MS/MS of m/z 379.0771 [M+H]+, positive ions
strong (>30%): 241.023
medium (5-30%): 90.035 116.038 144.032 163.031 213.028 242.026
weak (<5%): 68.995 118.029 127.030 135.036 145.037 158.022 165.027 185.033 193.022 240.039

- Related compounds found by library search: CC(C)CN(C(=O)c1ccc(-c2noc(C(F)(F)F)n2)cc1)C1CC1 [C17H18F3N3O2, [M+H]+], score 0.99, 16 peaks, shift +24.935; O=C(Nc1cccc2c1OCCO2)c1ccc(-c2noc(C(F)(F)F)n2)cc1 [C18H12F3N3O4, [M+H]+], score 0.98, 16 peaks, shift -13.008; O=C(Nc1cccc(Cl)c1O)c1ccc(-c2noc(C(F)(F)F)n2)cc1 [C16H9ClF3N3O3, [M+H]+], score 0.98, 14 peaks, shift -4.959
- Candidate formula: C15H9F3N6O3
- Anyone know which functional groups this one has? benzene ring; trifluoromethyl
- Identify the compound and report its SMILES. Cc1nc(Cc2noc(-c3ccc(-c4noc(C(F)(F)F)n4)cc3)n2)no1
- Instrument: Bruker timsTOF Pro 2
- CE: 40 eV
- Collision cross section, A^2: 186.5
